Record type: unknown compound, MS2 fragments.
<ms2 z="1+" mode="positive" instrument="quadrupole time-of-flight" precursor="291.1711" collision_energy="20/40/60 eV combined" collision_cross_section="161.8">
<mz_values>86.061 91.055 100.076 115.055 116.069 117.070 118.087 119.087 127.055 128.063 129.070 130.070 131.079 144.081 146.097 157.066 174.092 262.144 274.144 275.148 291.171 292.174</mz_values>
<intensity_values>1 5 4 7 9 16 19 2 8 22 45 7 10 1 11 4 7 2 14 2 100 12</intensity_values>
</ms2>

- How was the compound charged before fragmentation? [M+H]+
- Neutral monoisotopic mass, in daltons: 290.1630
- Fragment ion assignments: 274.144 C16H20NO3+; 129.070 C10H9+; 128.063 C10H8+; 118.087 C5H12NO2+; 117.070 C9H9+
- NEUTRAL_LOSSES: H3N (ammonia) to 274.144
- Composition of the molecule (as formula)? C16H22N2O3
- RDBE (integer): 7
- Molecular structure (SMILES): C1Cc2c(cccc2CC(=O)N2CCOC(CO)C2)CN1
